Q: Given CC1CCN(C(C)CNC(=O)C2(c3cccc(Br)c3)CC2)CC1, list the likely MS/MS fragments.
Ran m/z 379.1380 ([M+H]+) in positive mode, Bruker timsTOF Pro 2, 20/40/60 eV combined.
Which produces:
100.113 ... 4, 115.055 ... 11, 116.063 ... 100, 140.144 ... 3, 194.981 ... 11, 222.976 ... 3, 280.033 ... 24, 379.139 ... 35
CCS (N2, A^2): 189.1
